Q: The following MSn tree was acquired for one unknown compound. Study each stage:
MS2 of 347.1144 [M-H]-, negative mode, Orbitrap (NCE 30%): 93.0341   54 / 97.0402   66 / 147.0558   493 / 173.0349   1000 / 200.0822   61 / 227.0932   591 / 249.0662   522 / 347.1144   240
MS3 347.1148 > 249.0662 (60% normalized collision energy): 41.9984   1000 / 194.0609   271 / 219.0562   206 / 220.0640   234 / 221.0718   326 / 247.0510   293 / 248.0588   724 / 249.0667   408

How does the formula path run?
C19H15N4O3- -(C4H6N2O)-> C15H9N2O2-
Formula	C19H16N4O3
Smiles	Cn1cc(Oc2ccccc2C(=O)Nc2ccc3c(c2)CC(=O)N3)cn1
